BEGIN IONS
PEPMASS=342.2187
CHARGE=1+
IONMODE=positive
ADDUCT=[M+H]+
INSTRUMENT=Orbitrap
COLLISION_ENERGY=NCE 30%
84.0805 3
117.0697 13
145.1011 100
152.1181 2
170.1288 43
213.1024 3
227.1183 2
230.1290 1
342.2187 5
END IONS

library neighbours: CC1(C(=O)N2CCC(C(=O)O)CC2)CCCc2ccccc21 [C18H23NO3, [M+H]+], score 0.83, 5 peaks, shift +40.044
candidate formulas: C12H29ClFN7O (+2.4 ppm), C20H27N3O2 (+3.2 ppm), C14H29F2N3O4 (-3.5 ppm), C10H25F2N9O2 (+4.4 ppm), C15H33FNO4P (-5.0 ppm); 14 CHNOPSFCl formulas within 5 ppm
formula: C20H27N3O2
smiles: C1CCC1(C(=O)N1CCCC(N2CCNC2=O)C1)c1ccccc1C
